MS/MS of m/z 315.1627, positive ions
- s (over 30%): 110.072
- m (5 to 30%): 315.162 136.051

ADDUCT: [M+H]+
CANDIDATE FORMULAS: C17H19FN4O (+3.6 ppm), C11H21F3N4O3 (-3.7 ppm), C17H27FS2 (+5.1 ppm), C12H19F5N4 (+7.8 ppm); 34 CHNOPSFCl formulas within 10 ppm
FORMULA: C17H19FN4O
FRAGMENTS: 136.051 C6H6N3O+
SMILES: Cc1nnccc1NC(=O)NCC1(c2cccc(F)c2)CCC1
INSTRUMENT: Bruker timsTOF Pro 2
COLLISION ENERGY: 20 eV
CCS: 174.5
